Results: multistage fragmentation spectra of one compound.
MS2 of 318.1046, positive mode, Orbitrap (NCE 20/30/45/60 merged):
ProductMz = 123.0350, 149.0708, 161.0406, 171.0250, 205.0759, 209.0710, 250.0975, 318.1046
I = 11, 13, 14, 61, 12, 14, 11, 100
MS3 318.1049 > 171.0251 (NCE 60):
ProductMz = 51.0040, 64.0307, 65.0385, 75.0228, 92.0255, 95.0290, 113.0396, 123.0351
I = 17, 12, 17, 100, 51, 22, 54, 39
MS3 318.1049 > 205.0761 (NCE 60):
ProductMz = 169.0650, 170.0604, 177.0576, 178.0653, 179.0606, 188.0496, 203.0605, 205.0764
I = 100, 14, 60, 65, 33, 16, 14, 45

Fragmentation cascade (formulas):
C16H14F2N3O2+ -(C8H9N3)-> C8H5F2O2+
1. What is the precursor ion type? [M+H]+
2. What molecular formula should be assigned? C16H13F2N3O2
3. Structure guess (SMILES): Cc1[nH]nc2cc(NC(=O)c3cccc(OC(F)F)c3)ccc12
